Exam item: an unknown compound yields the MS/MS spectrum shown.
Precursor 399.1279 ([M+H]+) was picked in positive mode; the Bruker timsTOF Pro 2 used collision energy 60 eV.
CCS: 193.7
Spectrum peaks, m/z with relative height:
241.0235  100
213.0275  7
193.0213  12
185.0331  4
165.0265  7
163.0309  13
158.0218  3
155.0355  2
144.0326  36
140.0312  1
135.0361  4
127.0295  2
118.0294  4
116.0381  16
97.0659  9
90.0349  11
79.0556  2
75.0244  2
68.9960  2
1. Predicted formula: C17H17F3N4O4
2. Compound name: 4-[({3-[5-(trifluoromethyl)-1,2,4-oxadiazol-3-yl]phenyl}formamido)methyl]oxane-4-carboxamide
3. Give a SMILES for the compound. NC(=O)C1(CNC(=O)c2cccc(-c3noc(C(F)(F)F)n3)c2)CCOCC1
